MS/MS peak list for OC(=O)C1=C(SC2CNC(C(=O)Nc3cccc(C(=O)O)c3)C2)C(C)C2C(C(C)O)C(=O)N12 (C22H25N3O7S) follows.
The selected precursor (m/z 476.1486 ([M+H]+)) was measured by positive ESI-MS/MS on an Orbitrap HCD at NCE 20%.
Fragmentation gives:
68.049	999
114.037	392
122.096	268
181.079	317
200.073	187
233.092	565
235.108	196
346.122	252
